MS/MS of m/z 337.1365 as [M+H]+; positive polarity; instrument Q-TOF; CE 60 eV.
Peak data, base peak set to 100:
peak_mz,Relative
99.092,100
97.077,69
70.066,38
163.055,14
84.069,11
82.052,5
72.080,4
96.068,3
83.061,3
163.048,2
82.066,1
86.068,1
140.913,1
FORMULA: C12H24N4O3S2
SMILES: CSCC(=O)N1CCN(S(=O)(=O)N2CCN(C)CC2)CC1
NAME: 1-{4-[(4-methylpiperazin-1-yl)sulfonyl]piperazin-1-yl}-2-(methylsulfanyl)ethan-1-one
